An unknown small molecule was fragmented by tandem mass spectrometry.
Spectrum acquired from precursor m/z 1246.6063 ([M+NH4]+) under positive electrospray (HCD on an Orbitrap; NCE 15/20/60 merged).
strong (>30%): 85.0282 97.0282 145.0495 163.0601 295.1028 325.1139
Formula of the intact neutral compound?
C56H92O29
Into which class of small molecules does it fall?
Steroidal glycosides
Putative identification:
Digitonin
Any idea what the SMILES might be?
CC1CCC2(OC1)OC1C(O)C3C4CCC5CC(OC6OC(CO)C(OC7OC(CO)C(O)C(OC8OCC(O)C(O)C8O)C7OC7OC(CO)C(O)C(OC8OC(CO)C(O)C(O)C8O)C7O)C(O)C6O)C(O)CC5(C)C4CCC3(C)C1C2C
